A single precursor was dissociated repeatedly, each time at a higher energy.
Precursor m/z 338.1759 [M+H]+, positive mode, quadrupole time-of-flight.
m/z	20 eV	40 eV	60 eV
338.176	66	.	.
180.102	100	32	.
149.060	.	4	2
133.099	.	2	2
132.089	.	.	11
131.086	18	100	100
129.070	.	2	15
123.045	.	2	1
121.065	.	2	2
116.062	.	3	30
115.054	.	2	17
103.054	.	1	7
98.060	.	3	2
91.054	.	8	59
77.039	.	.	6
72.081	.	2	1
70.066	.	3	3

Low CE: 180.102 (C10H14NO2+) most intense. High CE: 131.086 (C10H11+) most intense.
Q: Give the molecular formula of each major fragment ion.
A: 180.102 C10H14NO2+; 131.086 C10H11+; 129.070 C10H9+; 116.062 C9H8+; 115.054 C9H7+; 91.054 C7H7+
Q: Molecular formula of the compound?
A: C21H23NO3
Q: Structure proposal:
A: CN(CC1COc2ccccc2O1)C(=O)Cc1ccc2c(c1)CCC2
